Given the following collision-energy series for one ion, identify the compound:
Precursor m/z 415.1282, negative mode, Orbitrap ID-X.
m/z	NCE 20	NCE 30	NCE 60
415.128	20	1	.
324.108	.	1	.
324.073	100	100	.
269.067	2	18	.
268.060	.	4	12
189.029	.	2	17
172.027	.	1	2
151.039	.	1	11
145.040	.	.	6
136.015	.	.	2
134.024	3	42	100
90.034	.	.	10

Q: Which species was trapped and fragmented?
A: [M-H]-
Q: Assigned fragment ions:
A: 324.073 C17H12N2O5-; 189.029 C9H5N2O3-; 151.039 C8H7O3-
Q: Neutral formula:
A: C24H20N2O5
Q: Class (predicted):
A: Organoheterocyclic compounds > Azoles > Pyrazoles
Q: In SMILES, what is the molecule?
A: COC(=O)c1ccc(Oc2cn[nH]c2-c2ccc(OCc3ccccc3)cc2O)cc1
